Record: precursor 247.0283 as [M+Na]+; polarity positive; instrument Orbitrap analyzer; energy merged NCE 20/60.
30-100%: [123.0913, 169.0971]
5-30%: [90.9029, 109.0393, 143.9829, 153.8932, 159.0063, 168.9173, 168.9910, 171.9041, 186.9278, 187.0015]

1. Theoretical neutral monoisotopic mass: 224.0397
2. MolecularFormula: C10H6F2N2O2
3. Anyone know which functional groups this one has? carboxylic acid; benzene ring; pyrazole; aryl fluoride
4. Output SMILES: O=C(O)c1ccn(-c2c(F)cccc2F)n1
